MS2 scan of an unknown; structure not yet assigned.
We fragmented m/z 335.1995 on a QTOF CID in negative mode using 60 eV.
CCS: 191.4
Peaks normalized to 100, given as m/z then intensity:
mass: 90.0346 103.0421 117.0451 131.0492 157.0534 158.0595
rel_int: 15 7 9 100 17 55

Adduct [M-H]- -> M = 335.1995 + 1.0073 = 336.2068 Da
Of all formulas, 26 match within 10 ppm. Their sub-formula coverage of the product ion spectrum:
C19H24N6 +1.6 ppm, 100%
C18H29ClN4 -3.9 ppm, 100%
C18H28N2O4 +5.6 ppm, 100%
Result: C19H24N6 (+1.6 ppm, RDBE 11). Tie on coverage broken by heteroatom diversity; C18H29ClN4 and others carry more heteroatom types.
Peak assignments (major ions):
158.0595 C8H6N4-, loss of C11H17N2
157.0534 C8H5N4-, loss of C11H18N2
117.0451 C7H5N2-, loss of C12H18N4
103.0421 C7H5N-, loss of C12H18N5
90.0346 C6H4N-, loss of C13H19N5
Possible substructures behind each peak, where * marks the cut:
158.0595 *Nc1cccc(-c2nnc[nH]2)c1
157.0534 *Nc1cccc(-c2nnc[nH]2)c1
103.0421 *CNc1cccc(*)c1
90.0346 *Nc1cccc(*)c1
Best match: Cn1cc(CNc2cccc(-c3nnc[nH]3)c2)c(C2CCCCC2)n1 [C19H24N6]
